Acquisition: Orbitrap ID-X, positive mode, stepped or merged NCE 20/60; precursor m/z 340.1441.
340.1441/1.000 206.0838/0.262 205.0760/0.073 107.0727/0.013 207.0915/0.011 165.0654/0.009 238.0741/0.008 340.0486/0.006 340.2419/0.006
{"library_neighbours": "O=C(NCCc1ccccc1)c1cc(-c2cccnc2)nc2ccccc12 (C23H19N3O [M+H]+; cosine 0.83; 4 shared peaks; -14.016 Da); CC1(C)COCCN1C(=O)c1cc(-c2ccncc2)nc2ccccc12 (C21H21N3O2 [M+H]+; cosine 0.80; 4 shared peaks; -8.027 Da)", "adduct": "[M+H]+", "formula": "C22H17N3O", "fragments": "206.0838 C14H10N2+; 205.0760 C14H9N2+", "smiles": "Cc1cccc(NC(=O)c2cc(-c3ccncc3)nc3ccccc23)c1"}
